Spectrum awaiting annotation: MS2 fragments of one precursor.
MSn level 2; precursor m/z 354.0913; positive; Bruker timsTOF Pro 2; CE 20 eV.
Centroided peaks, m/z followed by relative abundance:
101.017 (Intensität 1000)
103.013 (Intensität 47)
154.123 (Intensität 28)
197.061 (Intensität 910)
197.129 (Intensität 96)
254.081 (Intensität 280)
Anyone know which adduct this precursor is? [M+H]+
Which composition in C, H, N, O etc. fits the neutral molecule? C18H15N3O3S
Q: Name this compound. 2-[(4-phenoxyphenyl)formamido]-N-(1,3-thiazol-2-yl)acetamide
Suggested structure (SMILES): O=C(CNC(=O)c1ccc(Oc2ccccc2)cc1)Nc1nccs1
